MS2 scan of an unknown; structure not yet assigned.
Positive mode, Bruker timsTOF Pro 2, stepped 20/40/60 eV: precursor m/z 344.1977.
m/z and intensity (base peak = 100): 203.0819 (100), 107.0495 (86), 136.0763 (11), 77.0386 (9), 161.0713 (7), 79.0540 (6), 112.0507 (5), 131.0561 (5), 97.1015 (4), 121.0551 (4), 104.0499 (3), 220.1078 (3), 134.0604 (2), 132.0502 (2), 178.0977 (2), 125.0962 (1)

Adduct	[M+H]+
Formula	C19H25N3O3
Groups	amide, methoxy, benzene ring
Smiles	COc1ccccc1C(NC(=O)CC1CCCCC1)c1noc(C)n1
